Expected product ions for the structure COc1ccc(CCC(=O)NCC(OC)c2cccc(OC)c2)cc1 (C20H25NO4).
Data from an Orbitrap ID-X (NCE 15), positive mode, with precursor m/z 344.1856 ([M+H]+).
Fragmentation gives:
150.091 ; intensité 100 [C9H12NO+] | 312.159 ; intensité 88 [C19H22NO3+] | 121.065 ; intensité 7 [C8H9O+]
